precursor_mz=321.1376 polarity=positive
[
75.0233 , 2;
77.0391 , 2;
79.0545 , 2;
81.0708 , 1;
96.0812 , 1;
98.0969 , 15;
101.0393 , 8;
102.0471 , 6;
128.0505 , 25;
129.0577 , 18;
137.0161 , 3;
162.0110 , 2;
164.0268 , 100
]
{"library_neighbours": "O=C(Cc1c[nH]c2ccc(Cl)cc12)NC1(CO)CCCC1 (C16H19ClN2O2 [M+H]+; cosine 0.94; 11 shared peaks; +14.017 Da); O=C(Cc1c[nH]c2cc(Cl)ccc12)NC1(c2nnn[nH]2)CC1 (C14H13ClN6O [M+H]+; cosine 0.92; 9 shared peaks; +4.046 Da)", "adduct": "[M+H]+", "neutral_mass": "320.1292", "formula": "C17H21ClN2O2", "smiles": "COCC1CCN(C(=O)Cc2c[nH]c3ccc(Cl)cc23)CC1", "instrument": "Bruker timsTOF Pro 2", "collision_energy": "60 eV", "ccs": "178.6"}
